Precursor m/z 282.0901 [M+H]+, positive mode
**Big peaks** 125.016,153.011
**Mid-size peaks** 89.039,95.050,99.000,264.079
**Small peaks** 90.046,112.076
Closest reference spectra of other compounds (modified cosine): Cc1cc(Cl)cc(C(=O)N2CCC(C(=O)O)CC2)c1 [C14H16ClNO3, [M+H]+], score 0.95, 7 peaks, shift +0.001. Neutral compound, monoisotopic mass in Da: 281.0819. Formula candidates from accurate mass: C14H16ClNO3 (+3.4 ppm), C9H13F6NO2 (-7.9 ppm), C9H14ClF2N5O (-9.5 ppm); 34 CHNOPSFCl formulas within 10 ppm. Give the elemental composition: C14H16ClNO3. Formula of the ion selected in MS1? C14H17ClNO3+. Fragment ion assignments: 264.079 C14H15ClNO2+; 153.011 C8H6ClO+; 125.016 C7H6Cl+; 95.050 C6H7O+; 89.039 C7H5+. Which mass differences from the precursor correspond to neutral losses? H2O (water) to 264.079. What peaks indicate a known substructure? 125.016 = chlorobenzyl. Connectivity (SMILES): Cc1cc(Cl)ccc1C(=O)NC1CCCC1C(=O)O. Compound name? rac-(1R,2S)-2-(4-chloro-2-methylbenzamido)cyclopentane-1-carboxylic acid. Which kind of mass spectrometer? Bruker timsTOF Pro 2. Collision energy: stepped 20/40/60 eV. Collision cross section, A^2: 163.7.
